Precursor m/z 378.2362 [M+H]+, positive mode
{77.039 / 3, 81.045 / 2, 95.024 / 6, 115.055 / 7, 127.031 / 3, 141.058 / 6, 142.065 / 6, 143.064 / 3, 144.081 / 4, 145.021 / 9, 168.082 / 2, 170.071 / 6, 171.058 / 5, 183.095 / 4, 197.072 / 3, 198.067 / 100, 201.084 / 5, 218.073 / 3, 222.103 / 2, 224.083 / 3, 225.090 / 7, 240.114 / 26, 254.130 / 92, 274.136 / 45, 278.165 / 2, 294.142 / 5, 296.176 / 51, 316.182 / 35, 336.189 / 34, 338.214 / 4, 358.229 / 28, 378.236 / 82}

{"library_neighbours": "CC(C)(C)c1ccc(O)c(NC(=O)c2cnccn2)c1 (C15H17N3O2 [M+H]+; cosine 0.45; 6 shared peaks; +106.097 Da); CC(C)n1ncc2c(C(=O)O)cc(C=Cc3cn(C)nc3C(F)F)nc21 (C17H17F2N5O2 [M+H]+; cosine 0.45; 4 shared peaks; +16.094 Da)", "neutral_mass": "377.2279", "formula": "C21H29F2N3O", "precursor_ion": "C21H30F2N3O+", "smiles": "CC(C)Cn1cc(C(F)F)c(C(=O)Nc2c(C(C)C)cccc2C(C)C)n1", "instrument": "Bruker timsTOF Pro 2", "collision_energy": "20/40/60 eV combined", "ccs": "191.7"}
